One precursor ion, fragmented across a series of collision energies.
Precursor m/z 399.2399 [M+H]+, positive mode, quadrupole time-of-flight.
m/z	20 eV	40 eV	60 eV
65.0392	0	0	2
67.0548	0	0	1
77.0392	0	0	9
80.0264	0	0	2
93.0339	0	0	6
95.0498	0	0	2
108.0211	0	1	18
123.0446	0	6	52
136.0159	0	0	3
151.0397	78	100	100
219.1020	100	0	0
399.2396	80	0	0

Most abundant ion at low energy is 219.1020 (C13H15O3+); at high energy it is 151.0397 (C8H7O3+).
formula	C22H30N4O3
smiles	CCc1nc(C2CCN(C(=O)c3ccc(OC4CCCC4)c(OC)c3)CC2)n[nH]1
name	1-[4-(cyclopentyloxy)-3-methoxybenzoyl]-4-(5-ethyl-1H-1,2,4-triazol-3-yl)piperidine
